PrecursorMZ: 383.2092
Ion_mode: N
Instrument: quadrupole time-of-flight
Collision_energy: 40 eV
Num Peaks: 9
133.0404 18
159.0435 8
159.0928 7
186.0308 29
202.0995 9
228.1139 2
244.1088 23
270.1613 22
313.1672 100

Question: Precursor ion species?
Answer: [M-H]-
Question: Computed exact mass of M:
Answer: 384.2161
Question: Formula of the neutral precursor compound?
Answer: C21H28N4O3
Question: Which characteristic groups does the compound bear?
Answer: amide, benzene ring, piperidine
Question: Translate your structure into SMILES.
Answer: CCCC(=O)N1CCCCC1C(=O)Nc1ccc(-c2nc(C(C)C)no2)cc1
